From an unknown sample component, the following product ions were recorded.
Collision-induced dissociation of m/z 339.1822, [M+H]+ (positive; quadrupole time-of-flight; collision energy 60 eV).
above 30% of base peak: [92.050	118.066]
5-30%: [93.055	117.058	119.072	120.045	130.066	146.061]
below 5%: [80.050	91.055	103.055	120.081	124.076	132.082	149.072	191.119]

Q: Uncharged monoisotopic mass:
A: 338.1743
Q: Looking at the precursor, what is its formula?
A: C19H23N4O2+
Q: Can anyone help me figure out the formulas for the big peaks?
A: 146.061 C9H8NO+, 132.082 C9H10N+, 130.066 C9H8N+, 120.081 C8H10N+, 120.045 C7H6NO+, 118.066 C8H8N+, 117.058 C8H7N+, 92.050 C6H6N+
Q: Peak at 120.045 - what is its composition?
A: C7H6NO+
Q: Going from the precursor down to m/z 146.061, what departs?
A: C10H15N3O
Q: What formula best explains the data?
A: C19H22N4O2
Q: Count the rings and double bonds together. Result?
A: 11
Q: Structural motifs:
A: amide, lactam, pyridine
Q: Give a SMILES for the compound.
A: CCN1C(=O)CC(CNC(=O)c2cncc(C)c2)C1c1cccnc1
